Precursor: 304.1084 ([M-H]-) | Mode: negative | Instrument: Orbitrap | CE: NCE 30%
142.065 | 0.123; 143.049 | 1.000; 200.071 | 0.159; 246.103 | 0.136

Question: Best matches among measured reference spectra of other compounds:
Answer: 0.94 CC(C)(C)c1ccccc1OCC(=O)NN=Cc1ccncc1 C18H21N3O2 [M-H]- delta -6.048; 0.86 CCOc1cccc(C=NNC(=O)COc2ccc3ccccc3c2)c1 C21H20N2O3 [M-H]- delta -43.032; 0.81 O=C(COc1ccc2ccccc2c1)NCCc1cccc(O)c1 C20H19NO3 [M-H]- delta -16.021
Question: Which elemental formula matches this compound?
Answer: C18H15N3O2
Question: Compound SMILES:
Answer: O=C(COc1cccc2ccccc12)NN=Cc1cccnc1
